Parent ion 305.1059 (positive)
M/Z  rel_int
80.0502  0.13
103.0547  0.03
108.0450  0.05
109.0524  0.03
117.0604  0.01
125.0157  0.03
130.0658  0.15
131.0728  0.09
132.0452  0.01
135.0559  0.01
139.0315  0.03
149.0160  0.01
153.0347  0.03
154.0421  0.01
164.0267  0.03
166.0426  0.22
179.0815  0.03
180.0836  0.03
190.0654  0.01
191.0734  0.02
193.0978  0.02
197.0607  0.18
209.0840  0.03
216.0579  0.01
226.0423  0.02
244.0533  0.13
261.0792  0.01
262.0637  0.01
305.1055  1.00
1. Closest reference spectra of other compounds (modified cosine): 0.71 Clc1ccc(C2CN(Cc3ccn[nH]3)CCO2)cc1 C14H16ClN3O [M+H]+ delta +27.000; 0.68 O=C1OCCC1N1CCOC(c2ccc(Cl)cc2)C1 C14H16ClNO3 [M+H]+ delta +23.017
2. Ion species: [M+H]+
3. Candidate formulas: C16H17ClN2O2 (+2.5 ppm), C9H19F2N2O5P (-4.4 ppm), C13H17FO7 (+9.2 ppm), C10H22Cl2N2O4 (+9.7 ppm); 52 CHNOPSFCl formulas within 10 ppm
4. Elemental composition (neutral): C16H17ClN2O2
5. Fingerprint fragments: 125.0157 = chlorobenzyl
6. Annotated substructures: tertiary amine; benzene ring; pyridine; morpholine; aryl chloride
7. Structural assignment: O=c1cc(CN2CCOC(c3ccc(Cl)cc3)C2)cc[nH]1
8. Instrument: Bruker timsTOF Pro 2
9. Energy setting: 20/40/60 eV combined
10. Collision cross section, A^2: 176.2
